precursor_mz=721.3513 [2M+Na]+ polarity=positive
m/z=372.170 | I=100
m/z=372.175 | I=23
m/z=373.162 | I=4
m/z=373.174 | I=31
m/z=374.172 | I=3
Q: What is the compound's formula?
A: C18H24FN3O3
Q: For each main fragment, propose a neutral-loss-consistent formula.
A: 372.170 C18H24FN3NaO3+
Q: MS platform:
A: Bruker timsTOF Pro 2
Q: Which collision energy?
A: 20 eV
Q: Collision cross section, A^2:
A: 246.9
